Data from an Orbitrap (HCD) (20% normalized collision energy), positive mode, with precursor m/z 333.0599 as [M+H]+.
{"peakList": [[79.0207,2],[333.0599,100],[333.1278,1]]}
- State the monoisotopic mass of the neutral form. 332.0528
- Formula: C17H11ClF2N2O
- Unsaturation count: 12
